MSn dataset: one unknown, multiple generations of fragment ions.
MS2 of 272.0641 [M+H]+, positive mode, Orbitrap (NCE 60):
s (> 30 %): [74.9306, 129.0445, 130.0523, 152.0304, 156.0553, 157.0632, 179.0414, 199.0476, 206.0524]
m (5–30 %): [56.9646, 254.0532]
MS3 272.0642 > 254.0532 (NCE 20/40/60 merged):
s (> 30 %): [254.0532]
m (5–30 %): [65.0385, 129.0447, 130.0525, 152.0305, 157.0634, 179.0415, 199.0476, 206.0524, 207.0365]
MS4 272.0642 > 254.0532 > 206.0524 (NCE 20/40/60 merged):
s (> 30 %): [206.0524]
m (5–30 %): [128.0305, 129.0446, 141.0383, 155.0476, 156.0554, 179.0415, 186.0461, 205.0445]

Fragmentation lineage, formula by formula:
C11H9F3N3O2+ -(H2O)-> C11H7F3N3O+ -(CHFO)-> C10H6F2N3+
Which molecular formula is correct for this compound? C11H8F3N3O2
Output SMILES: O=C(O)c1cnn2c(C(F)(F)F)cc(C3CC3)nc12
